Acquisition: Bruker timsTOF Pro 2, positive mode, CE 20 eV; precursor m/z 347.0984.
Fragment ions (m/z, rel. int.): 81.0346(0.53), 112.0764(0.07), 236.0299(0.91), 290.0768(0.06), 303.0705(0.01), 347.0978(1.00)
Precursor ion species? [M+H]+. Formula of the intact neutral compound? C16H15FN4O2S. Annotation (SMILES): CN(Cc1ccco1)C(=O)Nc1nnc(Cc2cccc(F)c2)s1. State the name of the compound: 1-{5-[(3-fluorophenyl)methyl]-1,3,4-thiadiazol-2-yl}-3-[(furan-2-yl)methyl]-3-methylurea.
